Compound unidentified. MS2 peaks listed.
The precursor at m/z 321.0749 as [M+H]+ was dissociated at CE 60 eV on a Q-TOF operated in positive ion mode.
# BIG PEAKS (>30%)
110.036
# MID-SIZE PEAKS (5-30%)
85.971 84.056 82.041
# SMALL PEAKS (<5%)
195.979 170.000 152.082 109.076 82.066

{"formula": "C10H11F3N6OS", "groups": "urea; pyrazole; trifluoromethyl", "smiles": "CCCn1cc(NC(=O)Nc2nnc(C(F)(F)F)s2)cn1"}
